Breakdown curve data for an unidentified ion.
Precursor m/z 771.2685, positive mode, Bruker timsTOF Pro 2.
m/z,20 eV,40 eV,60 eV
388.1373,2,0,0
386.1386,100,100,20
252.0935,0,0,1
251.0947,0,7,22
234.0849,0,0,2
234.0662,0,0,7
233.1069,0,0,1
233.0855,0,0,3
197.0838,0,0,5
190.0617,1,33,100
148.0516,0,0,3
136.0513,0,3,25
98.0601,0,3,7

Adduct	[2M+H]+
Fragments	251.0947 C13H16ClN2O+; 190.0617 C9H8N3O2+; 136.0513 C6H6N3O+
Formula	C19H20ClN5O2
Smiles	c1(=O)n(CCC(=O)N2CCNCC2c2cccc(Cl)c2)nc2ccccn12
